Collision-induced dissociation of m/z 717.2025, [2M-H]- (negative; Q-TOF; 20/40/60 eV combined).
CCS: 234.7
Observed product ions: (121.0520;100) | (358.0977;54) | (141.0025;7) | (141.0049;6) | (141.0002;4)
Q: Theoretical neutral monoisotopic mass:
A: 359.1052
Q: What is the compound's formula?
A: C16H17N5O3S
Q: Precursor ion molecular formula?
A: C32H33N10O6S2-
Q: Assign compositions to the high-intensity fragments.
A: 358.0977 C16H16N5O3S-; 141.0025 C6H5O2S-; 121.0520 C5H5N4-
Q: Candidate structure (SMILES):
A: Cc1c[nH]nc1-c1noc(C2CCCN2S(=O)(=O)c2ccccc2)n1
